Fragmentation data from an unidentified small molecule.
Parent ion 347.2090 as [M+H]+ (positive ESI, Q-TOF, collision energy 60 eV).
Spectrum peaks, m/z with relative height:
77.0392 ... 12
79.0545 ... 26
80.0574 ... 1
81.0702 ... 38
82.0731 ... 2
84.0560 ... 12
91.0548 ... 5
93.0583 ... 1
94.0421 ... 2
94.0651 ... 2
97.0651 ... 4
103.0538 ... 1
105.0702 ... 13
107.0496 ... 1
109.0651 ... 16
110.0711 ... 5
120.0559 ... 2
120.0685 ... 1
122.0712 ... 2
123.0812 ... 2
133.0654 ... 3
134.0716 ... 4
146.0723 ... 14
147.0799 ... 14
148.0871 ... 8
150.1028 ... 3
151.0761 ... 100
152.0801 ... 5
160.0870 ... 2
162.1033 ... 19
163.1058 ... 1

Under [M+H]+, neutral M equals 347.2090 - 1.0073 = 346.2017 Da.
Formula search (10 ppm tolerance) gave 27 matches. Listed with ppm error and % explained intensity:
C16H31N2O4P -1.2 ppm, 93%
C11H26N10OS +1.6 ppm, 94%
C18H26N4O3 +3.6 ppm, 99%
C12H27N8O2P +6.5 ppm, 98%
C11H23FN10O2 +8.0 ppm, 98%
Since C18H26N4O3 explains more fragment intensity than any rival, it was chosen (+3.6 ppm, RDBE 8).
Proposed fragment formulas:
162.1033 C9H12N3+, loss of C9H15NO3
151.0761 C9H11O2+, loss of C9H16N4O
146.0723 C8H8N3+, loss of C10H19NO3
109.0651 C7H9O+, loss of C11H18N4O2
105.0702 C8H9+, loss of C10H18N4O3
81.0702 C6H9+, loss of C12H18N4O3
79.0545 C6H7+, loss of C12H20N4O3
Structural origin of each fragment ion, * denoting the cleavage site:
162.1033 *CC1CC(c2nncn2C)CC1*
151.0761 *C(=O)c1cc(C(C)C)oc1C
146.0723 *C1CC(c2nncn2C)CC1*
The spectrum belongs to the C18H26N4O3 compound Cc1oc(C(C)C)cc1C(=O)NCC1CC(c2nncn2C)CC1O.
